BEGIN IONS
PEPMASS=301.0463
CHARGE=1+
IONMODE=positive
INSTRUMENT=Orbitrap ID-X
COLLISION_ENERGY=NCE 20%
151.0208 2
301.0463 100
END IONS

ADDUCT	[M+H]+
FORMULA	C15H12N2OS2
SMILES	CSc1cccc(C(=O)Nc2ccc3scnc3c2)c1
